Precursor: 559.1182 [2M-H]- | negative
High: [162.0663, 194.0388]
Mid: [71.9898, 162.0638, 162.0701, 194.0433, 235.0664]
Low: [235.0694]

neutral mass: 280.0630
formula: C11H12N4O3S
fragments: 235.0664 C10H11N4OS-
smiles: Cc1cc(C(=O)NCc2nc(C(=O)O)cs2)n(C)n1
instrument: Bruker timsTOF Pro 2
collision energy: 60 eV
ccs: 224.1
